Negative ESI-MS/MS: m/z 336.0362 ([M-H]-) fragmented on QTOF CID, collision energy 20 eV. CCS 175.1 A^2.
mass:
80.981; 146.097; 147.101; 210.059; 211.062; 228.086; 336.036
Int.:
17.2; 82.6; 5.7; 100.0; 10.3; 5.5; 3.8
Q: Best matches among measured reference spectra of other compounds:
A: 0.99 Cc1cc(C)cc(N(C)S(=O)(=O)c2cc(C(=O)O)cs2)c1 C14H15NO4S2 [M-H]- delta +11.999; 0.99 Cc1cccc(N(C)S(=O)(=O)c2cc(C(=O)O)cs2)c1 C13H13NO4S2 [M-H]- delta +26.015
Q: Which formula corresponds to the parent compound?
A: C15H15NO4S2
Q: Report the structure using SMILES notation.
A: CC1CCN(S(=O)(=O)c2cc(C(=O)O)cs2)c2ccccc21
